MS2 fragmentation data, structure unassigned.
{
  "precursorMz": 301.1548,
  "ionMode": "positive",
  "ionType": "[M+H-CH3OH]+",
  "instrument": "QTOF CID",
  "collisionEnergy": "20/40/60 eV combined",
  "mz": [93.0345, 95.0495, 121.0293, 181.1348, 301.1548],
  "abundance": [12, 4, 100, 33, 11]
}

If [M+H-CH3OH]+ is correct, the neutral compound is 301.1548 + 31.0189 = 332.1737 Da.
Of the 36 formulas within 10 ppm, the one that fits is C18H24N2O4 (+0.4 ppm, RDBE 8).
The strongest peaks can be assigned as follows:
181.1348 C10H17N2O+, loss of C7H4O2
121.0293 C7H5O2+, loss of C10H16N2O
95.0495 C6H7O+, loss of C11H14N2O2
93.0345 C6H5O+, loss of C11H16N2O2
Interpreted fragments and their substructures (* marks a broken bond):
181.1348 *N1CCN(C(=O)C(*)(C)C2CC2)CC1
121.0293 *C(=O)c1ccc(O)cc1
95.0495 *c1ccc(O)cc1
93.0345 *c1ccc(O)cc1
The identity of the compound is COC(C)(C(=O)N1CCN(C(=O)c2ccc(O)cc2)CC1)C1CC1, formula C18H24N2O4.
